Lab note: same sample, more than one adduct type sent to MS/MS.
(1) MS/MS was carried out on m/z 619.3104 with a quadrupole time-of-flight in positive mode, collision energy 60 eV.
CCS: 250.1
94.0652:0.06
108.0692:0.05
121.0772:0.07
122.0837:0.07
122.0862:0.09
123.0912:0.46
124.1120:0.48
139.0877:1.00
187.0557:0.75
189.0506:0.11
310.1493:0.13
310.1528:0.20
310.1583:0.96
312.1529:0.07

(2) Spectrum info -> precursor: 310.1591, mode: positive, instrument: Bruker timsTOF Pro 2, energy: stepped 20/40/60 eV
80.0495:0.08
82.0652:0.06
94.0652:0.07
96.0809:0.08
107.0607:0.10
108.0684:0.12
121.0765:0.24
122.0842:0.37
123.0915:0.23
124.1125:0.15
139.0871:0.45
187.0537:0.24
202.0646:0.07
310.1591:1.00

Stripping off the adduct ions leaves 309.1516 from 619.3104 as [2M+H]+; 309.1518 from 310.1591 as [M+H]+.
{"formula": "C15H23N3O2S", "fragments": "from the [2M+H]+ precursor, 310.1583 C15H24N3O2S+, 124.1120 C8H14N+, 123.0912 C7H11N2+, 122.0837 C7H10N2+, 121.0772 C7H9N2+", "smiles": "CN(C)c1ccc(S(=O)(=O)N2CCCC2C2CCC2)cn1"}
